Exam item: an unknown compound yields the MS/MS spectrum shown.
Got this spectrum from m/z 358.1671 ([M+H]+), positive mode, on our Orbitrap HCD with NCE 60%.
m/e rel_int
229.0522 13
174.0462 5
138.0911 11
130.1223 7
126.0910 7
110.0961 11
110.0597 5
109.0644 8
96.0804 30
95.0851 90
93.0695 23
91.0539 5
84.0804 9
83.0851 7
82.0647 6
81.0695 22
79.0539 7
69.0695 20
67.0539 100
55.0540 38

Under [M+H]+, neutral M equals 358.1671 - 1.0073 = 357.1598 Da.
Elemental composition C18H20FN5O2 (-0.8 ppm, RDBE 11), picked from 27 formulas within 5 ppm.
Top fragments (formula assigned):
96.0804 C6H10N+, loss of C12H11FN4O2
95.0851 C7H11+, loss of C11H10FN5O2
93.0695 C7H9+, loss of C11H12FN5O2
67.0539 C5H7+, loss of C13H14FN5O2
55.0540 C4H7+, loss of C14H14FN5O2
Bond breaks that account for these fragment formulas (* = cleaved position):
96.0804 *CC1CCN(*)CC1
The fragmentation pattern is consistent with N#Cc1c(F)cccc1-n1ccc(NC(=O)N2CCC(CCO)CC2)n1, formula C18H20FN5O2.
